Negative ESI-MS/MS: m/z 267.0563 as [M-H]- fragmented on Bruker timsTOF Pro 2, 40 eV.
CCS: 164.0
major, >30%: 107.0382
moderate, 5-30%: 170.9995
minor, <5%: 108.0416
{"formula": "C10H12N4O3S", "precursor_ion": "C10H11N4O3S-", "groups": "sulfonamide; benzene ring", "smiles": "Cn1ncnc1COc1ccc(S(N)(=O)=O)cc1"}
